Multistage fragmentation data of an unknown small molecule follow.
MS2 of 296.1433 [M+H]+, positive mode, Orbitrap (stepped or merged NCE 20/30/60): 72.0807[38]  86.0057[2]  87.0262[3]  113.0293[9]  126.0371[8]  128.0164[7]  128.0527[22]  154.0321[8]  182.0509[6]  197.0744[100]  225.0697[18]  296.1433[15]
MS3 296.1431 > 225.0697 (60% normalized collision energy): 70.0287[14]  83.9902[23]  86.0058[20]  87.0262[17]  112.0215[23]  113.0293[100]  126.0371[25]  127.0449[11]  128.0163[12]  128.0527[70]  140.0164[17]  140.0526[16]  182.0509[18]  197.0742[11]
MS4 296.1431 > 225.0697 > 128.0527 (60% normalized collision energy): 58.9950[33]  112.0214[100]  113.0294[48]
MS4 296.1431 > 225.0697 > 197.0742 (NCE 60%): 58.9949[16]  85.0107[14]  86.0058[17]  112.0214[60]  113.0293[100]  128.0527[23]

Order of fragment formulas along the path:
C14H22N3O2S+ -(C4H9N)-> C10H13N2O2S+ -(C4H3NO2)-> C6H10NS+
C14H22N3O2S+ -(C4H9N)-> C10H13N2O2S+ -(CO)-> C9H13N2OS+
1. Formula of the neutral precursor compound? C14H21N3O2S
2. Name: N-[(2S)-1-oxo-1-(pyrrolidin-1-yl)propan-2-yl]-2-(propan-2-yl)-1,3-thiazole-5-carboxamide
3. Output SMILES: CC(NC(=O)c1cnc(C(C)C)s1)C(=O)N1CCCC1
